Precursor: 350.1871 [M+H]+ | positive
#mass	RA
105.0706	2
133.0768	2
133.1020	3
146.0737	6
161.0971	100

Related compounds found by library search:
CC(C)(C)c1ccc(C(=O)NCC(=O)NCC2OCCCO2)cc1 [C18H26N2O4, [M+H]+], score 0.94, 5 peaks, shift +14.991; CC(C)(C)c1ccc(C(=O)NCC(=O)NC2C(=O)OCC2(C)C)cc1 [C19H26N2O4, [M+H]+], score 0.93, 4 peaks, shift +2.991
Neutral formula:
C21H23N3O2
Candidate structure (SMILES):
CC(C)(C)c1ccc(C(=O)NCC(=O)Nc2ccccc2CC#N)cc1
MS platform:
Bruker timsTOF Pro 2
Energy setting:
40 eV
Collision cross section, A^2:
191.1
